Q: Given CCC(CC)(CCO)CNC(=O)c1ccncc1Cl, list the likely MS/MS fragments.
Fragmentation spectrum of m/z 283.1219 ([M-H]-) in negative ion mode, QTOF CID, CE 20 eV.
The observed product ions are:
283.1215 (539), 170.1188 (999), 142.1233 (312), 111.9954 (214)
CCS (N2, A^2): 166.0
